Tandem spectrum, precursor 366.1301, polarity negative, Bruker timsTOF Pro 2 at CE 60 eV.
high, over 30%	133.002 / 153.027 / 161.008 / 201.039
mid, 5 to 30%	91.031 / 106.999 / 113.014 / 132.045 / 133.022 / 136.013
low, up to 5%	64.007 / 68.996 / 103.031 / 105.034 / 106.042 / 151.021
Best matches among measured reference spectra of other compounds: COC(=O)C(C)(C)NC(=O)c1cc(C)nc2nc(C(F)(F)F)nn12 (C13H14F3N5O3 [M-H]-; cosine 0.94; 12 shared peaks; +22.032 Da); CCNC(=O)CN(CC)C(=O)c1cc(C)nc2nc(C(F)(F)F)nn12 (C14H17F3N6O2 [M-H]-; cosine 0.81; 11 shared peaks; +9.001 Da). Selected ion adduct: [M-H]-. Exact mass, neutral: 367.1368. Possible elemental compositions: C19H26ClNO2S (+0.3 ppm), C15H16F3N7O (+1.5 ppm), C28H17N (+3.5 ppm), C11H24F3N3O5S (-4.1 ppm), C15H22ClN7S (+7.6 ppm); 88 CHNOPSFCl formulas within 10 ppm. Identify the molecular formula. C15H16F3N7O. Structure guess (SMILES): C(F)(F)(F)c1nc2nc(C)cc(C(=O)NCCCc3cnn(C)c3)n2n1.
